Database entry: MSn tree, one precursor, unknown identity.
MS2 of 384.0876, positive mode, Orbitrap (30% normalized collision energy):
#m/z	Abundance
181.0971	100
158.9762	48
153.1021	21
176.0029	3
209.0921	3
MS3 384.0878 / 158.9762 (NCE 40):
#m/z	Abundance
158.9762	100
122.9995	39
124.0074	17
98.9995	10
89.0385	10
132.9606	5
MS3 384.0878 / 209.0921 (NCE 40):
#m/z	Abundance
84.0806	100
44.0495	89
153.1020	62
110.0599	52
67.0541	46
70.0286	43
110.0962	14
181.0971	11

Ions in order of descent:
C17H20Cl2N3O3+, minus C10H15N3O3 gives C7H5Cl2+
C17H20Cl2N3O3+, minus C7H7Cl2N gives C10H13N2O3+
Question: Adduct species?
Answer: [M+H]+
Question: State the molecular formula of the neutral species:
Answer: C17H19Cl2N3O3
Question: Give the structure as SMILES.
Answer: CC(C(=O)NCc1ccc(Cl)cc1Cl)N1C(=O)NC2(CCCC2)C1=O
